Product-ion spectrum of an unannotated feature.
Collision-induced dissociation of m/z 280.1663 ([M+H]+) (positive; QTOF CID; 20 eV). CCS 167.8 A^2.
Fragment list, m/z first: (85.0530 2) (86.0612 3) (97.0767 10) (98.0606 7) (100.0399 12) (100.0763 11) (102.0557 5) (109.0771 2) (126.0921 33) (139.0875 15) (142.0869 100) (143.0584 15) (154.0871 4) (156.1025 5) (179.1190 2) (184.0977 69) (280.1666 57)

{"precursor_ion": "C14H22N3O3+", "formula": "C14H21N3O3", "rdbe": "6", "smiles": "C=CCOCC(=O)N1CCOCC1c1c(C)n[nH]c1C"}
